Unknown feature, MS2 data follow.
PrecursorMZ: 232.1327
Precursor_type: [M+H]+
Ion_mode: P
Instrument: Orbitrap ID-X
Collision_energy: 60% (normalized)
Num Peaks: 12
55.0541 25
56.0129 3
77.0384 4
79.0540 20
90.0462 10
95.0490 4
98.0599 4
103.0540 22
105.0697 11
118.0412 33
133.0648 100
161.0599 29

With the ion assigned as [M+H]+, the free molecule has mass 232.1327 - 1.0073 = 231.1254.
Q: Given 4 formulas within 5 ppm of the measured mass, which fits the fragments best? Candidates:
C9H18ClN5 +1.5 ppm, 55%
C14H17NO2 -2.2 ppm, 100%
C7H14FN7O +4.5 ppm, 89%
Checked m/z 161.0599 again - fits C10H9O2+ under C14H17NO2, nothing fits under C7H14FN7O.
Final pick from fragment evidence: C14H17NO2, at -2.2 ppm, RDBE 7.
Assigned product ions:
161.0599 C10H9O2+, loss of pyrrolidine (C4H9N)
133.0648 C9H9O+, loss of C5H9NO
118.0412 C8H6O+, loss of C6H12NO
105.0697 C8H9+, loss of C6H9NO2
103.0540 C8H7+, loss of C6H11NO2
95.0490 C6H7O+, loss of C8H11NO
90.0462 C7H6+, loss of C7H12NO2
79.0540 C6H7+, loss of C8H11NO2
55.0541 C4H7+, loss of C10H11NO2
Substructures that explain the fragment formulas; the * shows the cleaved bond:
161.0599 *C(=O)C=Cc1ccc(OC)cc1
133.0648 *C=Cc1ccc(OC)cc1
118.0412 *C=Cc1ccc(O*)cc1
105.0697 *C=Cc1ccc(*)cc1
The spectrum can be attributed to Piperlotine A, C14H17NO2, COc1ccc(C=CC(=O)N2CCCC2)cc1.
Biosynthetic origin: Alkaloids; Lysine alkaloids
Reported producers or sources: Piper sarmentosum, Piper lolot
